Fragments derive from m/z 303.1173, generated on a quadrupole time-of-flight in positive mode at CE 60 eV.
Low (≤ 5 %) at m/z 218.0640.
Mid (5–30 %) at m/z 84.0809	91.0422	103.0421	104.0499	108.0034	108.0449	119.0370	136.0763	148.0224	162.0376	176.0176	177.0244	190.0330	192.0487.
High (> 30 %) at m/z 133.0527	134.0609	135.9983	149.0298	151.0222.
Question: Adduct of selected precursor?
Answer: [M+H]+
Question: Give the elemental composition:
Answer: C16H18N2O2S
Question: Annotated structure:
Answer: COc1ccc(-c2ncc(C(=O)N3CCCCC3)s2)cc1
